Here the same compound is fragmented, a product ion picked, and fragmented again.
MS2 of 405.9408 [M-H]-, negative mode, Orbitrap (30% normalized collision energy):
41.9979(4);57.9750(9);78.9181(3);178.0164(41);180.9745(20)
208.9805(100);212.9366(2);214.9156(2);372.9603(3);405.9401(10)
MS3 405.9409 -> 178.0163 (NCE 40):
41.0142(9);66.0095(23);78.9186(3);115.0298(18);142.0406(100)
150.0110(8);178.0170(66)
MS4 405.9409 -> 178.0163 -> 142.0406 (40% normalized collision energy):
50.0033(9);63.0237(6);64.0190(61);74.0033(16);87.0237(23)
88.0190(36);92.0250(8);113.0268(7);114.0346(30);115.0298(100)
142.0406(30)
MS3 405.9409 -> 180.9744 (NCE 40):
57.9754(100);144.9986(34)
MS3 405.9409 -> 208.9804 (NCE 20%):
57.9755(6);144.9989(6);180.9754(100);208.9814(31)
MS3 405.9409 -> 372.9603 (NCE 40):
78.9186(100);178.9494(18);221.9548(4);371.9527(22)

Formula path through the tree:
C16H10BrClN3OS- -(C8H5BrOS)-> C8H5ClN3- -(ClH)-> C8H4N3-
C16H10BrClN3OS- -(HS)-> C16H9BrClN3O-
{"formula": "C16H11BrClN3OS", "smiles": "O=C(CSc1n[nH]c(-c2ccccc2Cl)n1)c1ccc(Br)cc1"}
